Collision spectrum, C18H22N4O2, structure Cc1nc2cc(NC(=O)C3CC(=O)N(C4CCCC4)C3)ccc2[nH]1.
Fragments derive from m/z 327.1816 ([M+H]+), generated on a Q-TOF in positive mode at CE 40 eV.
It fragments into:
202.098 100
230.093 36
148.087 32
98.097 12
259.119 10
242.093 8
149.085 5
84.045 3
174.067 2
184.087 2
212.082 2
Ion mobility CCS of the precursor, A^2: 190.7
